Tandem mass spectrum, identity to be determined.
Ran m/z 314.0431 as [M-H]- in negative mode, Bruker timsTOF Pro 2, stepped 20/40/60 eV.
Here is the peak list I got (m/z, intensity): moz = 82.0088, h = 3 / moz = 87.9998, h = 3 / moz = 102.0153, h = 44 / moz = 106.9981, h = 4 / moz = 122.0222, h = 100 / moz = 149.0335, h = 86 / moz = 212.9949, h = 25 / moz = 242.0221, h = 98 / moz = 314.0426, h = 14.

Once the [M-H]- adduct is accounted for, M = 314.0431 + 1.0073 = 315.0504 Da.
Taking C9H12F3N3O4S from the 72 candidates at 10 ppm (+1.0 ppm error, RDBE 4).
Annotated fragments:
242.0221 C6H7F3N3O2S-, loss of C3H4O2
212.9949 C5H4F3N2O2S-, loss of C4H7NO2
149.0335 C5H4F3N2-, loss of C4H7NO4S
Likely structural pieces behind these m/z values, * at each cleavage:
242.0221 *N(C)S(=O)(=O)c1c(C(F)(F)F)cnn1C
212.9949 *S(=O)(=O)c1c(C(F)(F)F)cnn1C
149.0335 *c1c(C(F)(F)F)cnn1C
Structure: CC(C(=O)O)N(C)S(=O)(=O)c1c(C(F)(F)F)cnn1C (C9H12F3N3O4S).
